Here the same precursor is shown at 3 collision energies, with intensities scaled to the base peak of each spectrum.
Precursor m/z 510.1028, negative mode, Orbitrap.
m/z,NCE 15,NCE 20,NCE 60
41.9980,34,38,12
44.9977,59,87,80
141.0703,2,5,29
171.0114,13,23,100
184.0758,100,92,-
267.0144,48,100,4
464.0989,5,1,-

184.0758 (C12H10NO-) rules the low-energy spectrum, and 171.0114 (C7H7O3S-) rules the high-energy one.
ADDUCT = [M+HCOO]-
FORMULA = C25H23NO4S2
SMILES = COc1ccc(S(=O)(=O)C(CNC(=O)Cc2cccc3ccccc23)c2cccs2)cc1
